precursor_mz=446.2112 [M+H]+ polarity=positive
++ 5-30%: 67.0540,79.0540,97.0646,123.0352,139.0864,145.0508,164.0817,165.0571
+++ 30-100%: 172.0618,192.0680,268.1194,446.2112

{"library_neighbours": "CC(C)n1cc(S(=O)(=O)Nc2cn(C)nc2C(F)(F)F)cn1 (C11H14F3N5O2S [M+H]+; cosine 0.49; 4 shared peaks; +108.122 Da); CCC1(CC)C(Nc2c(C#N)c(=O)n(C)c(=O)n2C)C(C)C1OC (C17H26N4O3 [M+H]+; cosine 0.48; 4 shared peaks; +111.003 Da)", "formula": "C21H25F2N7O2", "precursor_ion": "C21H26F2N7O2+", "fragments": "268.1194 C14H14N5O+, 123.0352 C6H4FN2+, 97.0646 C6H9O+, 79.0540 C6H7+, 67.0540 C5H7+", "smiles": "n1c(N2C3CCC2COC3)nc(-c2cnc(N)cc2C(F)F)nc1N1C2CCC1COC2", "instrument": "Orbitrap ID-X, MSn scans merged into one pseudo-MS2", "collision_energy": "stepped or merged NCE 20/40/60/75"}
